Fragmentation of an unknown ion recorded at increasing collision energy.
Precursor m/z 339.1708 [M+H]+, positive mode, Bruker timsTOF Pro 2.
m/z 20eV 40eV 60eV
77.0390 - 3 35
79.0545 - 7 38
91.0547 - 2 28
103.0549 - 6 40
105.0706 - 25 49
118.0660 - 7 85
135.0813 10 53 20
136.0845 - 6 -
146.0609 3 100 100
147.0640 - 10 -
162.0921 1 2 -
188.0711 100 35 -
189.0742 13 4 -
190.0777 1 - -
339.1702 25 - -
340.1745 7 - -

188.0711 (C11H10NO2+) is most intense at low collision energy but is overtaken by 146.0609 (C9H8NO+) at high collision energy.
- Interpreted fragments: 188.0711 C11H10NO2+; 146.0609 C9H8NO+; 135.0813 C9H11O+; 118.0660 C8H8N+; 105.0706 C8H9+; 103.0549 C8H7+; 91.0547 C7H7+; 79.0545 C6H7+
- Chemical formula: C20H22N2O3
- Can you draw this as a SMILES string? COc1ccc(CCNC(=O)c2ccc3c(c2)CCN3C(C)=O)cc1
- Name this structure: 1-acetyl-N-[2-(4-methoxyphenyl)ethyl]-2,3-dihydro-1H-indole-5-carboxamide
